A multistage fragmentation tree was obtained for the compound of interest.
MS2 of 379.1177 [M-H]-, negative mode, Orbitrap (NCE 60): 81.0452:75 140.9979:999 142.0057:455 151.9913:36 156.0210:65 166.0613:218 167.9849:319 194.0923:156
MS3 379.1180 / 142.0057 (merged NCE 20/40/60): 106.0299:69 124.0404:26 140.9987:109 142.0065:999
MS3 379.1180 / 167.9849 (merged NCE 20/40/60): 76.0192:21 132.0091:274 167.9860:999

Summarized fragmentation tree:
C17H20ClN4O4-, minus C11H15N3O3 gives C6H5ClNO-
C17H20ClN4O4-, minus C10H17N3O2 gives C7H3ClNO2-
Predicted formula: C17H21ClN4O4
Q: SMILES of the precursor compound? COc1ccc(Cl)cc1NC(=O)CN1CCC2(CC1)NC(=O)N(C)C2=O
